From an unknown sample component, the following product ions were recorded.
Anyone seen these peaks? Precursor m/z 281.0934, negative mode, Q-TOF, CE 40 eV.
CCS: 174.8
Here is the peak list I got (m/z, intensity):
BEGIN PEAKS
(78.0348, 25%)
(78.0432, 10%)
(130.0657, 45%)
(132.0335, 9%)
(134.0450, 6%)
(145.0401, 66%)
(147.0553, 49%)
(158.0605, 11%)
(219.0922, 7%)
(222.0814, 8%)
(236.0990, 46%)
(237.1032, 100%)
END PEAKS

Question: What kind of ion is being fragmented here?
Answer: [M-H]-
Question: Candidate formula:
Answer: C16H14N2O3
Question: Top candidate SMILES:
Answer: O=C(O)c1ccc2c(c1)CN(C(=O)c1cccnc1)CC2
Question: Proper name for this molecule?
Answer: 2-(pyridine-3-carbonyl)-1,2,3,4-tetrahydroisoquinoline-7-carboxylic acid
